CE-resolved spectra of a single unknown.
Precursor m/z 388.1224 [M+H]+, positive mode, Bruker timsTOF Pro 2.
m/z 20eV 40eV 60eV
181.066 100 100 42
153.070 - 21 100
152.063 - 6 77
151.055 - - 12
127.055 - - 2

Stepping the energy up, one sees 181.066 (C13H9O+) lose its lead to 153.070 (C12H9+).
Question: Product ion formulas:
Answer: 181.066 C13H9O+, 153.070 C12H9+, 152.063 C12H8+, 151.055 C12H7+
Question: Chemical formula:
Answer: C20H21NO5S
Question: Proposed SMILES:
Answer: COC(=O)C1(NC(=O)c2ccc(-c3ccccc3)cc2)CCS(=O)(=O)CC1
